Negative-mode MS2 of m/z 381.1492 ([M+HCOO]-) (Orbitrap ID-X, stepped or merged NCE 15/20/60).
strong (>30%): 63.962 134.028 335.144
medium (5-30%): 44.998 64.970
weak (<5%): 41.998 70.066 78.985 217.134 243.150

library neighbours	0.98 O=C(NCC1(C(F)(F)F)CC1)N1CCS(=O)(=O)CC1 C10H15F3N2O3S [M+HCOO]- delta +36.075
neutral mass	336.1508
candidate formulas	C17H24N2O3S (+0.7 ppm), C16H26ClFO4 (+1.9 ppm), C12H24F4N2O2S (+4.6 ppm), C13H23F2N4O2P (-5.0 ppm); 25 CHNOPSFCl formulas within 5 ppm
formula	C17H24N2O3S
fragments	335.144 C17H23N2O3S-; 134.028 C4H8NO2S-; 64.970 HO2S-; 63.962 O2S-; 41.998 CNO-
neutral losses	CH2O2 (formic acid from the adduct) to 335.144
diagnostic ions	41.998 = cyanate
smiles	O=C(NC(c1ccccc1)C1CCCC1)N1CCS(=O)(=O)CC1
